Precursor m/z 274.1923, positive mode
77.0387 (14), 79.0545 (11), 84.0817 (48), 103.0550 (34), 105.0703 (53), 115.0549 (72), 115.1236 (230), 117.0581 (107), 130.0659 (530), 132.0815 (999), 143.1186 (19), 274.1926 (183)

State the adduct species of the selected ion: [M+H]+. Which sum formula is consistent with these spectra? C16H23N3O. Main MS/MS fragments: 132.0815 C9H10N+; 130.0659 C9H8N+; 117.0581 C8H7N+; 115.1236 C6H15N2+; 115.0549 C9H7+. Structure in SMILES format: CNCC1CCN(C(=O)C2Cc3ccccc3CN2)C1. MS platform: Bruker timsTOF Pro 2. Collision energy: stepped 20/40/60 eV. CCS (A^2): 167.3.
